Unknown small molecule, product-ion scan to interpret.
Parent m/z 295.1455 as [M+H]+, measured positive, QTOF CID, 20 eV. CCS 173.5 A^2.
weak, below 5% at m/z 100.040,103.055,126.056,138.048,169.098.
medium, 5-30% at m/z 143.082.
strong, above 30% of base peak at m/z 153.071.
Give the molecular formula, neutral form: C15H19FN2O3
Output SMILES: COc1ccc(F)cc1C(C)NC(=O)C1CC(=O)N(C)C1
Name: N-[1-(5-fluoro-2-methoxyphenyl)ethyl]-1-methyl-5-oxopyrrolidine-3-carboxamide
